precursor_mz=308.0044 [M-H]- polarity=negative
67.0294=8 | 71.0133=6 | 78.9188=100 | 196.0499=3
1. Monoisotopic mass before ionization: 309.0113
2. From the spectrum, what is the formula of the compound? C12H12BrN3O2
3. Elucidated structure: COc1ccc(Br)cc1CNC(=O)c1cc[nH]n1
4. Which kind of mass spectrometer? Bruker timsTOF Pro 2
5. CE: 40 eV
6. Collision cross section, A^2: 164.4
